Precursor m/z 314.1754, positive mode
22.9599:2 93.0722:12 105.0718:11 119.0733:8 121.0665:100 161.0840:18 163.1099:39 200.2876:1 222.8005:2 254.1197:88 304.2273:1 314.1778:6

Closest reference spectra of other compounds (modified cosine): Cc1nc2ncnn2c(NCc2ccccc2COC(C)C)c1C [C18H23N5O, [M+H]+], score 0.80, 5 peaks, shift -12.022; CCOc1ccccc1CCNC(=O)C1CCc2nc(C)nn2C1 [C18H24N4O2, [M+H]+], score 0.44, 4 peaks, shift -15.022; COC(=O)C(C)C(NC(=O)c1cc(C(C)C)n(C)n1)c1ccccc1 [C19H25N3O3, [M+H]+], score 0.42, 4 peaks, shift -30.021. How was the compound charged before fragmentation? [M+H]+. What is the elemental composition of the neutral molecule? C19H23NO3. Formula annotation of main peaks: 254.1197 C16H16NO2+; 161.0840 C10H11NO+; 121.0665 C8H9O+; 105.0718 C8H9+; 93.0722 C7H9+. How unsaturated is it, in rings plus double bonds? 9. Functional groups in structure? amide; benzene ring. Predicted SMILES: CC(C)OCc1ccc(CNC(=O)COc2ccccc2)cc1. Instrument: Bruker timsTOF Pro 2. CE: 20 eV. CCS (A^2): 183.9.
